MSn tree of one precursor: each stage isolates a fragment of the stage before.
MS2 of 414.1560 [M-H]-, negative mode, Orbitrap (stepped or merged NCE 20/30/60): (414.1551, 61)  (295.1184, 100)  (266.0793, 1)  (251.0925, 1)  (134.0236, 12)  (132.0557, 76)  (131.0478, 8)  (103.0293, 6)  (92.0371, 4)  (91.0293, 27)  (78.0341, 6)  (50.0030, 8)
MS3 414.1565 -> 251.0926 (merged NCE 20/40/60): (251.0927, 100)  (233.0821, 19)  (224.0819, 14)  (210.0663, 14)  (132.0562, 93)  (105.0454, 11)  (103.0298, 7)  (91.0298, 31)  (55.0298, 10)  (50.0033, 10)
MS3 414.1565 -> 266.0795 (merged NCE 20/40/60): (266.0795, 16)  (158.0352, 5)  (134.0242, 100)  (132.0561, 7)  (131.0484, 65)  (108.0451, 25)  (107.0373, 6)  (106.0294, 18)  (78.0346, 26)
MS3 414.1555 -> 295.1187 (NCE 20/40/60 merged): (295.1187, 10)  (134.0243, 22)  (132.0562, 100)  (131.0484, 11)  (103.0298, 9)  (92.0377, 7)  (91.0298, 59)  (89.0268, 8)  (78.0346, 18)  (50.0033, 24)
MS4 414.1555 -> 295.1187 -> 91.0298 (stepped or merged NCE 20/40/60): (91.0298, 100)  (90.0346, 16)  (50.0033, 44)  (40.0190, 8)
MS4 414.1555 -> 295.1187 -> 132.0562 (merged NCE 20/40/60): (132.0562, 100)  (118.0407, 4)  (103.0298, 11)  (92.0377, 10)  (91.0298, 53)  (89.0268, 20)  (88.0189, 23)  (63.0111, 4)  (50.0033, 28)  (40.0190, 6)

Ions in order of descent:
C23H20N5O3- -(C9H9NO2)-> C14H11N4O-
C23H20N5O3- -(C9H10NO)-> C14H10N4O2-
C23H20N5O3- -(C7H5NO)-> C16H15N4O2- -(C9H9NO2)-> C7H6N3-
{"formula": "C23H21N5O3", "name": "3-{[(4-ETHOXYPHENYL)CARBAMOYL]METHYL}-N-PHENYL-[1,2,4]TRIAZOLO[4,3-A]PYRIDINE-6-CARBOXAMIDE", "smiles": "CCOc1ccc(NC(=O)Cc2nnc3ccc(C(=O)Nc4ccccc4)cn23)cc1"}
